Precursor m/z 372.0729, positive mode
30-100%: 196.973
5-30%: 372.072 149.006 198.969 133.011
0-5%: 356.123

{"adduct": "[M+H-H2O]+", "neutral_mass": "389.0756", "candidate_formulas": "C16H20FNO5S2 (-1.3 ppm), C19H19NO4S2 (+1.6 ppm), C12H17F2NO11 (-2.0 ppm), C12H21Cl2F4NO4 (-5.6 ppm); 172 CHNOPSFCl formulas within 10 ppm", "formula": "C19H19NO4S2", "groups": "carboxylic acid, sulfonamide, benzene ring, thiophene", "smiles": "O=C(O)CCC(Cc1ccccc1)NS(=O)(=O)c1csc2ccccc12", "instrument": "Bruker timsTOF Pro 2", "collision_energy": "20 eV", "ccs": "180.7"}
